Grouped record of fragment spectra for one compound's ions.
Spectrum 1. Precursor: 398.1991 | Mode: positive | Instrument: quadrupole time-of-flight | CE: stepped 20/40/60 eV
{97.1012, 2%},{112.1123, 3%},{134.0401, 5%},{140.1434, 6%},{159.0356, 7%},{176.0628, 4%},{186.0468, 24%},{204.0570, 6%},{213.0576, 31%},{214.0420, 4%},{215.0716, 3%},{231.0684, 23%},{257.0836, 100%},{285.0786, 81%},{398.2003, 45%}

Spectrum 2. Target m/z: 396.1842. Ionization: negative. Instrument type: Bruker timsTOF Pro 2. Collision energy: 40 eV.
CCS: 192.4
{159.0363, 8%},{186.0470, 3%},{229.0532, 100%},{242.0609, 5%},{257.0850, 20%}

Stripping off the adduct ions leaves 397.1918 from 398.1991 as [M+H]+; 397.1915 from 396.1842 as [M-H]-.
MolecularFormula: C21H24FN5O2. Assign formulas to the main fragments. from the [M+H]+ precursor, 285.0786 C14H10FN4O2+, 257.0836 C13H10FN4O+, 231.0684 C11H8FN4O+, 213.0576 C11H6FN4+, 140.1434 C9H18N+. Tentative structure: CC(C(=O)NC1CCCCCC1)n1cnc2c(cnn2-c2ccc(F)cc2)c1=O.
